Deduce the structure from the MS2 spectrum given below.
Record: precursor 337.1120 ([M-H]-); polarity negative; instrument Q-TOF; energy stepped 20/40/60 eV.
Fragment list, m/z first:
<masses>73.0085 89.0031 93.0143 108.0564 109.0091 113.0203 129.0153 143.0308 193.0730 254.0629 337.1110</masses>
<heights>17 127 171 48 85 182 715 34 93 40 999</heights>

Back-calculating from [M-H]-, 337.1120 + 1.0073 yields a neutral mass of 338.1193 Da.
72 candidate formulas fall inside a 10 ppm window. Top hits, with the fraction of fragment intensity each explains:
C15H16F2N4O3 +0.7 ppm, 100%
C10H17ClF2N8O +3.2 ppm, 98%
C9H17F2N8O2P +3.7 ppm, 100%
C15H19FN4O2S -5.9 ppm, 97%
Fragment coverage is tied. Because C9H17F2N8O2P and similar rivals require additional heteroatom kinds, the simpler C15H16F2N4O3 is chosen (+0.7 ppm; RDBE 9).
Explaining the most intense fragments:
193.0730 C8H9N4O2-, loss of C7H6F2O
129.0153 C6H3F2O-, loss of C9H12N4O2
113.0203 C6H3F2-, loss of C9H12N4O3
109.0091 C6H2FO-, loss of C9H13FN4O2
93.0143 C6H2F-, loss of C9H13FN4O3
Annotated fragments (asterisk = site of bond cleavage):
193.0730 *C(=O)NCC1CCC(c2ncn[nH]2)O1
129.0153 *Oc1c(F)ccc(F)c1*
113.0203 *c1c(F)ccc(F)c1*
Correct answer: c1(C(=O)NCC2CCC(c3ncn[nH]3)O2)c(F)ccc(F)c1OC with formula C15H16F2N4O3
